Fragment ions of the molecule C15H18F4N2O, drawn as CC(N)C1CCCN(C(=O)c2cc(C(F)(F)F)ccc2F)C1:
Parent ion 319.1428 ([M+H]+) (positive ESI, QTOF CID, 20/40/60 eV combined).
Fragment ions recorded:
dominant, >30%: 302.117 191.013 163.018
intermediate, 5-30%: 319.143
minor, <5%: 234.054
CCS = 171.1
